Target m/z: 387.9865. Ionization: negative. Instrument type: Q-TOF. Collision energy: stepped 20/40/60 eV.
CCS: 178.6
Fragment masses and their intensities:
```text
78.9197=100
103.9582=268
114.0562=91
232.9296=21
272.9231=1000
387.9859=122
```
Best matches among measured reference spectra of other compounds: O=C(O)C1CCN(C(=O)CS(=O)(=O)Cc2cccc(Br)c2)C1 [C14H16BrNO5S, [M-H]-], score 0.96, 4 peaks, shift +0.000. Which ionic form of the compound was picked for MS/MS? [M-H]-. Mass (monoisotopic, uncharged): 388.9933. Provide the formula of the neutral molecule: C14H16BrNO5S. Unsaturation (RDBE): 7. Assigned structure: O=C(O)C1CCCN1C(=O)CS(=O)(=O)Cc1cccc(Br)c1.
